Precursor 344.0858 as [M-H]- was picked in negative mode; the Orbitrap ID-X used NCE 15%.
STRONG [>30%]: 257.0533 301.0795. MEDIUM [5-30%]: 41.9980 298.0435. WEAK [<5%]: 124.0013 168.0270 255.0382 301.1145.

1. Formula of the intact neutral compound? C14H14F3N3O4
2. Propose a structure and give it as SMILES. CCOC(=O)NC1(C(F)(F)F)NC(=O)N(c2ccc(C)cc2)C1=O
3. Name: ethyl N-[1-(4-methylphenyl)-2,5-dioxo-4-(trifluoromethyl)imidazolidin-4-yl]carbamate
